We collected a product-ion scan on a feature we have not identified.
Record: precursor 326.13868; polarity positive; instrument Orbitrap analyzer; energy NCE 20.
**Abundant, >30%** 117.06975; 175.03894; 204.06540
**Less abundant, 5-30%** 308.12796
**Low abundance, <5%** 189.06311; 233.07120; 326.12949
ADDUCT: [M+H]+
FRAGMENTS: 204.06540 C11H10NO3+, 175.03894 C10H7O3+, 117.06975 C9H9+
FORMULA: C19H19NO4
GROUPS: amide, alcohol, methoxy, benzene ring, furan
SMILES: COc1cccc2cc(C(=O)NCCC(O)c3ccccc3)oc12
